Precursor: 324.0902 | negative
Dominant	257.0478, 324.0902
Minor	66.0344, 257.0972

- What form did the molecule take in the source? [M-H]-
- Formula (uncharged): C18H16ClN3O
- Total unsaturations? 12
- List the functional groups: amide; benzene ring; pyridine; aryl chloride
- Propose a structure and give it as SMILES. c1ccc(CC(C(=O)Nc2ccc(Cl)nc2)n2cccc2)cc1
- Instrument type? Orbitrap ID-X
- Energy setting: 20% (normalized)
